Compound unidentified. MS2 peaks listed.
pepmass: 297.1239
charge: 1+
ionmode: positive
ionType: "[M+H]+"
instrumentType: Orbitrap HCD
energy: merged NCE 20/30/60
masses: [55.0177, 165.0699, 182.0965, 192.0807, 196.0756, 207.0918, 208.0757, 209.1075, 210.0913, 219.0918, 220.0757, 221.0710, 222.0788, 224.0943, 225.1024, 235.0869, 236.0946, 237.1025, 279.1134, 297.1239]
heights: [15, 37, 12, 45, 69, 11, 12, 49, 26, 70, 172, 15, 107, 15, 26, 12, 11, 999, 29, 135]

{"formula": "C17H16N2O3", "class": "Indoles and derivatives / Indolines", "smiles": "Cc1c[nH]c(C=C2C(=O)Nc3ccccc32)c1CCC(=O)O"}
